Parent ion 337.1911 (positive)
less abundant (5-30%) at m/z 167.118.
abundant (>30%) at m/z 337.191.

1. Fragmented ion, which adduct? [M+H]+
2. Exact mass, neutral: 336.1838
3. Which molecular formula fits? C21H24N2O2
4. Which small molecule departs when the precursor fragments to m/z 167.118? C12H10O
5. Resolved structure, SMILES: Cc1c(C)nn(CC(O)COc2ccc(-c3ccccc3)cc2)c1C
6. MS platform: Orbitrap ID-X
7. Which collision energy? 20% (normalized)
